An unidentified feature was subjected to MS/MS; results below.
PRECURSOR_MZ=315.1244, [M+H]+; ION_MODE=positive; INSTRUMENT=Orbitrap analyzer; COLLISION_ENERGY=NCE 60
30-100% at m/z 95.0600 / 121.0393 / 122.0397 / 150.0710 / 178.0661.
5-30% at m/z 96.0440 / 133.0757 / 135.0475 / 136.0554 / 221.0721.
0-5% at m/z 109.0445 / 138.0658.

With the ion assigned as [M+H]+, the free molecule has mass 315.1244 - 1.0073 = 314.1171.
Candidates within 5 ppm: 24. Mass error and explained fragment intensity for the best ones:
C11H16ClFN8 +0.2 ppm, 67%
C9H12F2N10O +2.4 ppm, 71%
C16H15FN4O2 -2.5 ppm, 96%
C11H18N6O3S +3.2 ppm, 62%
C8H17ClF2N8O -3.4 ppm, 65%
best_formula=C16H15FN4O2 ppm_error=-2.5 rdbe=11
Given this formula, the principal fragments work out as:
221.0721 C11H10FN2O2+, loss of C5H6N2
178.0661 C10H9FNO+, loss of C6H7N3O
150.0710 C9H9FN+, loss of C7H7N3O2
122.0397 C7H5FN+, loss of C9H11N3O2
121.0393 C6H5N2O+, loss of C10H11FN2O
96.0440 C5H6NO+, loss of C11H10FN3O
95.0600 C5H7N2+, loss of C11H9FN2O2
For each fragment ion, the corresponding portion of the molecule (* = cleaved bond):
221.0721 *C(=O)NC1CC(=O)N(c2ccc(F)cc2)C1
178.0661 *C1CC(=O)N(c2ccc(F)cc2)C1
122.0397 *CN(*)c1ccc(F)cc1
121.0393 *C(=O)Nc1ccccn1
Verdict: O=C(Nc1ccccn1)NC1CC(=O)N(c2ccc(F)cc2)C1 (formula C16H15FN4O2).
